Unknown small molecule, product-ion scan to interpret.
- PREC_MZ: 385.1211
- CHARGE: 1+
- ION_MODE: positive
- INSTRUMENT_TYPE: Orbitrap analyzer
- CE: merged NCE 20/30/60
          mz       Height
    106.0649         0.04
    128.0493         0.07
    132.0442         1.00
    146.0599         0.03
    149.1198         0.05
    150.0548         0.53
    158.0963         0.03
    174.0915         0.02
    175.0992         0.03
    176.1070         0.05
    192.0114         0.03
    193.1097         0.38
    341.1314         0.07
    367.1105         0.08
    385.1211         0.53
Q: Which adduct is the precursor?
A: [M+H]+
Q: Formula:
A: C20H20N2O4S
Q: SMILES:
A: CCCCN(c1ccccc1C(=O)O)S(=O)(=O)c1cccc2cccnc12
